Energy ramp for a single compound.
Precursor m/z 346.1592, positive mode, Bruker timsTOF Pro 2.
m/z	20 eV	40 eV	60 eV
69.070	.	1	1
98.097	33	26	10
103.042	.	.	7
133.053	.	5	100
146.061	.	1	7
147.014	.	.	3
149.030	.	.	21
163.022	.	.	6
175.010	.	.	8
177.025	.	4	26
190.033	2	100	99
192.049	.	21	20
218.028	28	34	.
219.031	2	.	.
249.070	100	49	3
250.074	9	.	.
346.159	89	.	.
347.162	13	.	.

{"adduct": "[M+H]+", "formula": "C18H23N3O2S", "smiles": "O=C(c1cnc(-c2ccc(OC)cc2)s1)N(C)C1CCNCC1C"}
